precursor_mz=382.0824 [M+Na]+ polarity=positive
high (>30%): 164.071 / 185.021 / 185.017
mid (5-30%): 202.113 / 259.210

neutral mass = 359.0924
candidate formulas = C19H18ClNO4 (+2.1 ppm), C11H16F3N3O7 (-2.4 ppm), C12H23ClFN3O2S2 (+7.7 ppm), C18H15F2N3OS (+7.8 ppm); 106 CHNOPSFCl formulas within 10 ppm
formula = C19H18ClNO4
fragments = 164.071 C9H10NO2+
smiles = O=C1C2C3C=CC(CC3)C2C(=O)N1Cc1cc2c(cc1Cl)OCCO2
instrument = Bruker timsTOF Pro 2
collision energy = 40 eV
ccs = 188.1
